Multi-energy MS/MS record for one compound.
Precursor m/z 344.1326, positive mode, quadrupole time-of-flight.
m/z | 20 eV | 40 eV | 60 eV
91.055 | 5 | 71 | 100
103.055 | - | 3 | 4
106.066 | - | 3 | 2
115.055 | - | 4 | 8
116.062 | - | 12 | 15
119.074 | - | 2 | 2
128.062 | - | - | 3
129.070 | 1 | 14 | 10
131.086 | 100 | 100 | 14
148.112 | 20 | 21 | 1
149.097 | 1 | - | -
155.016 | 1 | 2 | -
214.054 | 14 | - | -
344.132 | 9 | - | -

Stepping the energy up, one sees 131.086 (C10H11+) lose its lead to 91.055 (C7H7+).
ADDUCT: [M+H]+
FRAGMENTS: 214.054 C9H12NO3S+, 148.112 C10H14N+, 131.086 C10H11+, 129.070 C10H9+, 116.062 C9H8+, 91.055 C7H7+
FORMULA: C19H21NO3S
SMILES: Cc1ccccc1S(=O)(=O)CC(=O)NC(c1ccccc1)C1CC1
